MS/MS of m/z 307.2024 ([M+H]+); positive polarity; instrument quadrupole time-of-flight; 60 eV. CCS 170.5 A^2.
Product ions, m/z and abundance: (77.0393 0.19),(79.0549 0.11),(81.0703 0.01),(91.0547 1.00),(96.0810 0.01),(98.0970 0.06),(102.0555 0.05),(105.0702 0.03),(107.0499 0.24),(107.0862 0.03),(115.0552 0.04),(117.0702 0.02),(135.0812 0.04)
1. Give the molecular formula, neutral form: C17H26N2O3
2. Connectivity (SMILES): CCOc1ccccc1CNC(=O)N1CCCC(OC)CC1
